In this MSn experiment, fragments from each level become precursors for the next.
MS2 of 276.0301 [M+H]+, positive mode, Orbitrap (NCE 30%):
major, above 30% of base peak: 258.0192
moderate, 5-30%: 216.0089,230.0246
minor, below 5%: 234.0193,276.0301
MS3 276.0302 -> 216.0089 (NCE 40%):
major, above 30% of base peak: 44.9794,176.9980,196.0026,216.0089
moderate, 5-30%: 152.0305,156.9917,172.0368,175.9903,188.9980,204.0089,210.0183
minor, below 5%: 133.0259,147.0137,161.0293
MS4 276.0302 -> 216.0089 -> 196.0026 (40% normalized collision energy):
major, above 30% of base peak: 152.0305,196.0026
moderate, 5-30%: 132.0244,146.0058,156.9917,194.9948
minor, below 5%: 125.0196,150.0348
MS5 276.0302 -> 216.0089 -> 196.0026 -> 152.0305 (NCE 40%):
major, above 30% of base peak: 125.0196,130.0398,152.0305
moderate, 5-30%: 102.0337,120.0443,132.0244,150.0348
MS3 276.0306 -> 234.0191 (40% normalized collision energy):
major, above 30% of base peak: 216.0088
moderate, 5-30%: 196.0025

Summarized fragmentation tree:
C11H9F3NO2S+ -(C2H4O2)-> C9H5F3NS+ -(FH)-> C9H4F2NS+ -(CS)-> C8H4F2N+
C11H9F3NO2S+ -(C2H2O)-> C9H7F3NOS+
- Which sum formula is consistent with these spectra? C11H8F3NO2S
- Compound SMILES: O=C(O)CCc1nc2cc(C(F)(F)F)ccc2s1
